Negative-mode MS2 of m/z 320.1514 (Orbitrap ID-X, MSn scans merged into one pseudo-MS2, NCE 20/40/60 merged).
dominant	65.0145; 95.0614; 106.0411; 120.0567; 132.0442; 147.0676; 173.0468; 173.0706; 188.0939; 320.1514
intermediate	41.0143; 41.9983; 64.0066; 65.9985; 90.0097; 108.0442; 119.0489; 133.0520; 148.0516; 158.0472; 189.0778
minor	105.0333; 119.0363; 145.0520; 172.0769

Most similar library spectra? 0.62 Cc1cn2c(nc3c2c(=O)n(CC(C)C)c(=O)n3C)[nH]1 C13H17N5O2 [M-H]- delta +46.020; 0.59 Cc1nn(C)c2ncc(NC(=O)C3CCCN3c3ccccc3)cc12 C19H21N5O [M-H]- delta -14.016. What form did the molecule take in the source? [M-H]-. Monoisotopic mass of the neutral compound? 321.1590. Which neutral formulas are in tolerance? C18H27NS2 (+0.6 ppm), C18H19N5O (-0.9 ppm), C13H19F4N5 (+3.2 ppm); 12 CHNOPSFCl formulas within 5 ppm. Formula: C18H19N5O. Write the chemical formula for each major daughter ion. 188.0939 C9H10N5-, 173.0706 C8H7N5-, 106.0411 C5H4N3-, 105.0333 C5H3N3-, 95.0614 C5H7N2-, 90.0097 C4N3-, 41.9983 CNO-. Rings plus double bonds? 12. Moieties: amide, benzene ring, pyrazole, pyrimidine. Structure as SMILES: Cc1ccc(C)c(C(=O)Nc2cnc(-n3nc(C)cc3C)nc2)c1.
